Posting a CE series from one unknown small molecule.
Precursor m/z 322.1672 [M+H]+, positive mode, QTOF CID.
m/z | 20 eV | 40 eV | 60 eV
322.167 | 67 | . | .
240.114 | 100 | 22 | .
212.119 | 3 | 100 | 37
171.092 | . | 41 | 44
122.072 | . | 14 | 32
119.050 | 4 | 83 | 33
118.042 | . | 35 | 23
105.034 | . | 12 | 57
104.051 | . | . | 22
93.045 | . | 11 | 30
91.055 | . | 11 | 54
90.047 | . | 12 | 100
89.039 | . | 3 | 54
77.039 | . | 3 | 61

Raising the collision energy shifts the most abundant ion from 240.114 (C14H14N3O+) to 90.047 (C7H6+).
1. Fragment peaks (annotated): 240.114 C14H14N3O+; 212.119 C13H14N3+; 171.092 C11H11N2+; 122.072 C6H8N3+; 119.050 C8H7O+; 118.042 C6H4N3+; 105.034 C7H5O+; 104.051 C7H6N+
2. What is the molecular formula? C18H19N5O
3. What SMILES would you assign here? Cc1cnn(Cc2ccc(C(=O)Nc3cc4n(n3)CCC4)cc2)c1
